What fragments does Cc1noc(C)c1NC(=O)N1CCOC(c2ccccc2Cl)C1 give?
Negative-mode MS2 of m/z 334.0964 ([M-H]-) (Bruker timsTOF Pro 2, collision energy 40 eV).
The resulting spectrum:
[66.034,10] (C4H4N-)
[70.031,9] (C3H4NO-)
[84.046,37] (C4H6NO-)
[98.025,59] (C4H4NO2-)
[109.042,10]
[111.001,84] (C6H4Cl-)
[111.056,7] (C5H7N2O-)
[114.019,6]
[123.019,45] (C5H3N2O2-)
[138.043,100]
[141.011,45] (C7H6ClO-)
[153.011,56] (C8H6ClO-)
[166.043,11] (C9H9ClN-)
[166.991,8]
[196.054,10] (C10H11ClNO-)
[207.008,13]
CCS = 180.8
